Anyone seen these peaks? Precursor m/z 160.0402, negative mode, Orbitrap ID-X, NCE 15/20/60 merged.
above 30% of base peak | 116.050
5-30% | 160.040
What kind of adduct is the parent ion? [M-H]-. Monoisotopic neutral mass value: 161.0477. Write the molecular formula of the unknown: C9H7NO2. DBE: 7. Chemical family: Organoheterocyclic compounds > Indoles and derivatives > Indolecarboxylic acids and derivatives. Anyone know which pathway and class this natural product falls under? Alkaloids > Tryptophan alkaloids > Simple indole alkaloids. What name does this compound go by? Indole-2-carboxylic acid. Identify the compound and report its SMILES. O=C(O)c1cc2ccccc2[nH]1. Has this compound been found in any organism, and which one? Strychnos cathayensis, Solanum lycopersicum.
